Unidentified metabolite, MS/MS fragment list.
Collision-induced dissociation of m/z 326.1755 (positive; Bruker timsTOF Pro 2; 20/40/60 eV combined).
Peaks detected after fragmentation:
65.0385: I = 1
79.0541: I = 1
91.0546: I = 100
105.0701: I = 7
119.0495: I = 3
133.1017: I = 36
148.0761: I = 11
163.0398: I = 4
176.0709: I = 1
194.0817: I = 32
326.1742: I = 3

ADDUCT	[M+H]+
FORMULA	C20H23NO3
SMILES	C(C)(C)C(c1ccccc1)N(C)C(=O)c1cccc(CC(=O)O)c1
